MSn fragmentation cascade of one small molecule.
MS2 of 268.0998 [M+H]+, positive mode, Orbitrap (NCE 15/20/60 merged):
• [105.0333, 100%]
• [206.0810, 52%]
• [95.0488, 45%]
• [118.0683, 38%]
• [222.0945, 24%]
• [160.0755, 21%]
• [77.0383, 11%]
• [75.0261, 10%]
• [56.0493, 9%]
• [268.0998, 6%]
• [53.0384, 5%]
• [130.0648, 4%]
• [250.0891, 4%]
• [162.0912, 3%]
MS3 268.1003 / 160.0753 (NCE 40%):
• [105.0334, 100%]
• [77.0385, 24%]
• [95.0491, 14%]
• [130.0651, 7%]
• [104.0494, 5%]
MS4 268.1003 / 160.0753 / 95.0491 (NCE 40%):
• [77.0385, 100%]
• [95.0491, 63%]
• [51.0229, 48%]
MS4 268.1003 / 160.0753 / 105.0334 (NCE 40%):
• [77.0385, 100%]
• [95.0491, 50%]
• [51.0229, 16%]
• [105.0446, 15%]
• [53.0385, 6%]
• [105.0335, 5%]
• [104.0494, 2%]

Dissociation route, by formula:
C13H18NO3S+, minus C3H8O2S gives C10H10NO+, minus C3H5N gives C7H5O+
{"formula": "C13H17NO3S", "smiles": "S(CC)CCC(NC(=O)c1ccccc1)C(=O)O"}
